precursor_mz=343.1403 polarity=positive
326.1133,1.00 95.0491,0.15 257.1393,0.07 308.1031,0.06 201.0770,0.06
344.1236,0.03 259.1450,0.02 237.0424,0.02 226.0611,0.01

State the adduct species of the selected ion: [M+NH4]+
From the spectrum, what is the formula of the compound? C17H15N3O4
Precursor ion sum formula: C17H19N4O4+
What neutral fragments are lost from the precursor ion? H3N (ammonia from the adduct) to 326.1133
Proposed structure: Cc1ccc(CC(=O)Nc2cccc(-n3ccc(C(=O)O)n3)c2)o1
Instrument: Orbitrap ID-X
CE: 20% (normalized)
